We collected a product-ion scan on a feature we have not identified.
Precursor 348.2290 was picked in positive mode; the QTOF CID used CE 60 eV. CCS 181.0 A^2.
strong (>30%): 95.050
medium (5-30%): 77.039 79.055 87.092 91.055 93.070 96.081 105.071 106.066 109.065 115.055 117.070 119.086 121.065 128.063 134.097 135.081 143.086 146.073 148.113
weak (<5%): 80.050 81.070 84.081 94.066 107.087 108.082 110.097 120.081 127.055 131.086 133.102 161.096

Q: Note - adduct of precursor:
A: [M+H]+
Q: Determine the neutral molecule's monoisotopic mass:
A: 347.2209
Q: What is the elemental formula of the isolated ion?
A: C19H30N3O3+
Q: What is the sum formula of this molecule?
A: C19H29N3O3
Q: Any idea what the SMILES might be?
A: CC(=O)N1CCN(C(=O)CN2CCCCCC2c2ccc(C)o2)CC1
